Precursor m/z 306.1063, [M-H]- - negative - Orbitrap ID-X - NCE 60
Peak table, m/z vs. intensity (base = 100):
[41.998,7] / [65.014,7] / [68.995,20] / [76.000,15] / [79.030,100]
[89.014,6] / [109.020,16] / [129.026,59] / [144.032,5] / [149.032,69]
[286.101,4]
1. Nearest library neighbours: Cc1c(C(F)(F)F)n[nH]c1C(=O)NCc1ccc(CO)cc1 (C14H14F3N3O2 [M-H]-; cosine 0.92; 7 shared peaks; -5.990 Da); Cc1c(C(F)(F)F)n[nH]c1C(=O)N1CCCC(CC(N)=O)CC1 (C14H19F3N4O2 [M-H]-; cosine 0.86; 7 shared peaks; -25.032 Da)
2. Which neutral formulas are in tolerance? C9H17N5O7 (+2.5 ppm), C12H16F3N3O3 (-2.6 ppm), C12H19ClF5N (+3.1 ppm); 20 CHNOPSFCl formulas within 5 ppm
3. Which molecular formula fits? C12H16F3N3O3
4. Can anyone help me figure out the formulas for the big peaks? 149.032 C5H4F3N2-; 129.026 C5H3F2N2-; 109.020 C5H2FN2-; 89.014 C5HN2-; 79.030 C4H3N2-; 68.995 CF3-; 41.998 CNO-
5. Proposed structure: Cc1c(C(=O)NC2(CCO)CCOC2)n[nH]c1C(F)(F)F
